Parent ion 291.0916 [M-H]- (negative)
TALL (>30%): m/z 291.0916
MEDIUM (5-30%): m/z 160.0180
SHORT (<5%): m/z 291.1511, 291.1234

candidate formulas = C8H17ClN8S (+1.1 ppm), C13H16N4O2S (-1.8 ppm), C8H19F2N2O5P (-3.7 ppm); 21 CHNOPSFCl formulas within 5 ppm
formula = C13H16N4O2S
fragments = 160.0180 C4H6N3O2S-
smiles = Cn1nccc1S(=O)(=O)NC1Cc2ccccc2C1N
instrument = Orbitrap ID-X
collision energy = NCE 20
